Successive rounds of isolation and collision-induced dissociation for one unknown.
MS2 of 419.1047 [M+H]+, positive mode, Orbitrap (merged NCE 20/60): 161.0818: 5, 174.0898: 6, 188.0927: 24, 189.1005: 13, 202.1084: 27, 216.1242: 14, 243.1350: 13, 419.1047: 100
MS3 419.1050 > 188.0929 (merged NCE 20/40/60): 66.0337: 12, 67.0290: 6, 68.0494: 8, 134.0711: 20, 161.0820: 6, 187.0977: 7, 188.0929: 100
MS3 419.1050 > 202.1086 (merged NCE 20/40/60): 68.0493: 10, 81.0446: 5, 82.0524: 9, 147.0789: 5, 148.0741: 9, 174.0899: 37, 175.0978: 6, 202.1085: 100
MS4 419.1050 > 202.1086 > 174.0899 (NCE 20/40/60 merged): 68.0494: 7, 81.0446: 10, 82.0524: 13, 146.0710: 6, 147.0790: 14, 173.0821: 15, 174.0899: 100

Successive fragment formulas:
C18H20ClN6O2S+ -(C9H10ClNO2S)-> C9H10N5+
C18H20ClN6O2S+ -(C8H8ClNO2S)-> C10H12N5+ -(CH2N)-> C9H10N4+
Formula: C18H19ClN6O2S. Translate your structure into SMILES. S(=O)(=O)(c1cccc(Cl)c1)N1CCN(c2cnn3c(C4CC4)nnc3c2)CC1. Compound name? 1-(3-CHLOROBENZENESULFONYL)-4-{3-CYCLOPROPYL-[1,2,4]TRIAZOLO[4,3-B]PYRIDAZIN-7-YL}PIPERAZINE.
